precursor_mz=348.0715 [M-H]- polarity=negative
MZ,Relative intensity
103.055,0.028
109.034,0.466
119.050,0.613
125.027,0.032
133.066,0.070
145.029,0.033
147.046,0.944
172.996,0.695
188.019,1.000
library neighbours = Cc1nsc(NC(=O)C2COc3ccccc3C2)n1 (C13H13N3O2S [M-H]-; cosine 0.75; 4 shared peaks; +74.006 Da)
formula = C17H16FNO4S
fragments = 188.019 C7H7FNO2S-, 172.996 C6H4FNO2S-, 147.046 C9H7O2-
groups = amide, sulfone, benzene ring, aryl fluoride
smiles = CS(=O)(=O)c1ccc(NC(=O)C2COc3ccccc3C2)cc1F
instrument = Bruker timsTOF Pro 2
collision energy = 40 eV
ccs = 182.9
